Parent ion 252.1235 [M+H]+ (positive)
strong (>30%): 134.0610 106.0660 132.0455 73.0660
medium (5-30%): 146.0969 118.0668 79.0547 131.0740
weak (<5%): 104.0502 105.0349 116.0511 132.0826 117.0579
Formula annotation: C13H17NO4. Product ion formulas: 146.0969 C10H12N+, 134.0610 C8H8NO+, 132.0455 C8H6NO+, 131.0740 C9H9N+, 118.0668 C8H8N+, 106.0660 C7H8N+, 79.0547 C6H7+, 73.0660 C4H9O+. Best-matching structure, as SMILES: CCC(OC)C(=O)Nc1ccccc1CC(=O)O. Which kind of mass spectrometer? Bruker timsTOF Pro 2. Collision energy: 40 eV. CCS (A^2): 153.5.
